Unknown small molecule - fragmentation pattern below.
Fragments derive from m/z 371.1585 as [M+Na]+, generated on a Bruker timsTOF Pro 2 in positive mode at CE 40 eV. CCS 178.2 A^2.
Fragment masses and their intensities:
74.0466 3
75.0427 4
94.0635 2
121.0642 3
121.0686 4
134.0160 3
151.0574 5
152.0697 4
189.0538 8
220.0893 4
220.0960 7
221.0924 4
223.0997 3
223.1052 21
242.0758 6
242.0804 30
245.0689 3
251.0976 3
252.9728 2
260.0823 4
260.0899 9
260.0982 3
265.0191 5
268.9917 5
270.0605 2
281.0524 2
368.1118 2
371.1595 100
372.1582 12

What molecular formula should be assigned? C18H24N2O5
Annotation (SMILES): COc1ccccc1CC(=O)N(C)CC(=O)N1CCC(C(=O)O)CC1
